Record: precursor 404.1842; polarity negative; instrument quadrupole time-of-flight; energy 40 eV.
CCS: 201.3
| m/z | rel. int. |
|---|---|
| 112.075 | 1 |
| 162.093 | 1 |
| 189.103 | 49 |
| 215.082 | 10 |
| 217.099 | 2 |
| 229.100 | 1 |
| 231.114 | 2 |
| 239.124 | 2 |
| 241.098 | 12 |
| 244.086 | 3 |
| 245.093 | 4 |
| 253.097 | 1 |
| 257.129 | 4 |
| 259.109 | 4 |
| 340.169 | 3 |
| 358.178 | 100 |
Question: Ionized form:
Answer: [M+HCOO]-
Question: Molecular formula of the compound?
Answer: C19H25N3O4
Question: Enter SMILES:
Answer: C(=O)(NC1CC1)c1ccc(C)c(NC(=O)C2CCC(C(=O)N(C)C)O2)c1
